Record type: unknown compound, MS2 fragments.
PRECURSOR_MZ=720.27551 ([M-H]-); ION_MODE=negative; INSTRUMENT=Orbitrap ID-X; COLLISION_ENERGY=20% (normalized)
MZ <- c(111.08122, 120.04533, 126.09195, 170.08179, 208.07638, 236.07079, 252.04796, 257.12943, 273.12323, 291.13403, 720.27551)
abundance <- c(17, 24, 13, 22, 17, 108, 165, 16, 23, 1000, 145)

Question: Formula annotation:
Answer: C41H43N3O7S
Question: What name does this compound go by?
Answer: Tubacin
Question: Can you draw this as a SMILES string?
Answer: OCc1ccc(C2CC(CSc3nc(-c4ccccc4)c(-c4ccccc4)o3)OC(c3ccc(NC(=O)CCCCCCC(=O)NO)cc3)O2)cc1
